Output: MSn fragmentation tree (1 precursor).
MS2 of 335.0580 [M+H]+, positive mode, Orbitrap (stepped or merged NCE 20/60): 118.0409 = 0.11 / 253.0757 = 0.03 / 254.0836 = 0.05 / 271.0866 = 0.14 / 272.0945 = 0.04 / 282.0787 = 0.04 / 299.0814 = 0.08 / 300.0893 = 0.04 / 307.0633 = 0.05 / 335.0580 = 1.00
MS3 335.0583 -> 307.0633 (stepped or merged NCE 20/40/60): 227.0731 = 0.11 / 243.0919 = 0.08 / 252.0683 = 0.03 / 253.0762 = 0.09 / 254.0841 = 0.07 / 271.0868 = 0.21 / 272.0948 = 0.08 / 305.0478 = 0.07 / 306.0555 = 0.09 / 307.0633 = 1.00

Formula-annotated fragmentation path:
C19H12ClN2O2+ -(CO)-> C18H12ClN2O+
{"formula": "C19H11ClN2O2", "smiles": "c1cccc(-c2c3c([nH]c(=O)c2C#N)-c2ccccc2OC3)c1Cl"}
